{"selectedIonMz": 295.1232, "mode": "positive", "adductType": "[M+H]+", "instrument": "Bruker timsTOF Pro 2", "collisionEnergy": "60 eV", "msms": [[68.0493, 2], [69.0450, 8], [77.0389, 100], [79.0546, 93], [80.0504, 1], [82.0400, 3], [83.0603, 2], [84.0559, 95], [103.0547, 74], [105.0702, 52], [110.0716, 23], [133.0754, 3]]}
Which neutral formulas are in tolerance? C10H19FN4O3S (-0.9 ppm), C13H15F5N2 (+1.3 ppm), C7H17F3N4O5 (+2.8 ppm), C13H18N4O2S (+3.0 ppm), C17H20ClFO (-9.3 ppm); 32 CHNOPSFCl formulas within 10 ppm. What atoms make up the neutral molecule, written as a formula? C13H18N4O2S. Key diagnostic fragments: 77.0389 = phenyl. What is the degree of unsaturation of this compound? 7. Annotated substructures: sulfonamide; benzene ring. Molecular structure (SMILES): CCc1ccc(S(=O)(=O)NC(C)c2nncn2C)cc1.
